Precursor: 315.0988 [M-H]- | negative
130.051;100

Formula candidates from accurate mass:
C16H16N2O5 (+0.5 ppm), C15H21ClO5 (-5.3 ppm), C12H17F5N2S (+8.9 ppm); 59 CHNOPSFCl formulas within 10 ppm
Anyone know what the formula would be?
C16H16N2O5
What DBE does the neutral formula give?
10
Functional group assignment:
carboxylic acid, amide, benzene ring, morpholine
SMILES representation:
O=C(O)C1CN(C(=O)Cc2coc(-c3ccccc3)n2)CCO1
MS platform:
Bruker timsTOF Pro 2
CE:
40 eV
Collision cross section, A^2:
189.5
